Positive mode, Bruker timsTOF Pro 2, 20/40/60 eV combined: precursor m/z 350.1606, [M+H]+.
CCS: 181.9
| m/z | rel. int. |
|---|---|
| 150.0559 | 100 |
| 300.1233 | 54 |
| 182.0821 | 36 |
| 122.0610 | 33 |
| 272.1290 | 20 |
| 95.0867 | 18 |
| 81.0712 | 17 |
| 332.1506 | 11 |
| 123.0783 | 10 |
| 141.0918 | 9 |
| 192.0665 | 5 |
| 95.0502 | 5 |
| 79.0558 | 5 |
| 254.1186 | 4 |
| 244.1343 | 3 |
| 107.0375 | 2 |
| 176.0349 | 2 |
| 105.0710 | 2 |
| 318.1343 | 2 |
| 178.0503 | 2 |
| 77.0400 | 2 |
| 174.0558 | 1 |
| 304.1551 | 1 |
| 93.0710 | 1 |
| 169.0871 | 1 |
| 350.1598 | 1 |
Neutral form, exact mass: 349.1525
Candidate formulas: C18H23NO6 (+2.3 ppm), C14H22F3N5S (-4.2 ppm), C17H18F3N5 (+5.4 ppm); 53 CHNOPSFCl formulas within 10 ppm
Which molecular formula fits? C18H23NO6
SMILES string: COC(=O)c1cc(OC)ccc1NC(=O)CC1(C(=O)O)CCCCC1
